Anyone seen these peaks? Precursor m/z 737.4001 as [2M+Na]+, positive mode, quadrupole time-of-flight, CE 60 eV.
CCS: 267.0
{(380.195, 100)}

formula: C20H27N3O3
precursor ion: C40H54N6NaO6+
rdbe: 9
